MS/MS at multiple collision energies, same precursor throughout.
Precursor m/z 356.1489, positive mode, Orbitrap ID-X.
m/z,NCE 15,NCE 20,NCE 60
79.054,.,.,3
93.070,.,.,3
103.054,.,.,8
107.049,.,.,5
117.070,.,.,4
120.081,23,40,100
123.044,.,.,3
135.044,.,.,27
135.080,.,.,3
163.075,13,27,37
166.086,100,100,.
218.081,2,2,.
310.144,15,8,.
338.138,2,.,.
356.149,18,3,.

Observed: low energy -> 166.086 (C9H12NO2+) base peak; high energy -> 120.081 (C8H10N+) base peak.
1. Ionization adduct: [M+H]+
2. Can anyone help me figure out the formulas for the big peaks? 310.144 C19H20NO3+, 166.086 C9H12NO2+, 163.075 C10H11O2+, 135.044 C8H7O2+, 120.081 C8H10N+
3. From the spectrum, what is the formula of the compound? C20H21NO5
4. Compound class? Organic acids and derivatives > Carboxylic acids and derivatives
5. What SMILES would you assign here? O=C(Cc1ccc2c(c1)OCCCO2)NC(Cc1ccccc1)C(=O)O
